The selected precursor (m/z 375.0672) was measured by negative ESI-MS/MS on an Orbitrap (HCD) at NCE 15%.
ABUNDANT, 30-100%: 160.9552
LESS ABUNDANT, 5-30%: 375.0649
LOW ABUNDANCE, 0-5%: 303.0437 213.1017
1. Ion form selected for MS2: [M-H]-
2. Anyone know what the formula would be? C19H18Cl2N2O2
3. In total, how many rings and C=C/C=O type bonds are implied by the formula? 11
4. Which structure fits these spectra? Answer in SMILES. CC(Oc1ccc(Cl)cc1Cl)C(=O)NN=C1CCCc2ccccc21
